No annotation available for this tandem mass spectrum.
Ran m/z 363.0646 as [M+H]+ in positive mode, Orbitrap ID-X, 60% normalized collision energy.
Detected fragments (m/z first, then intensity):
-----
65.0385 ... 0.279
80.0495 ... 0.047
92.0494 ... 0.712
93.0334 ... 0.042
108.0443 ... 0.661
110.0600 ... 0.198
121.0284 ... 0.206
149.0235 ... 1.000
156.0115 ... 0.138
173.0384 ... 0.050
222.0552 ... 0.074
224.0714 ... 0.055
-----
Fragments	224.0714 C14H10NO2+; 222.0552 C14H8NO2+; 156.0115 C6H6NO2S+; 149.0235 C8H5O3+; 121.0284 C7H5O2+; 93.0334 C6H5O+; 92.0494 C6H6N+
Formula	C16H14N2O6S
Class	Anilides
Groups	carboxylic acid; amide; sulfonamide; benzene ring
Smiles	CC(=O)NS(=O)(=O)c1ccc(NC(=O)c2ccccc2C(=O)O)cc1
Name	Phthalylsulfacetamide
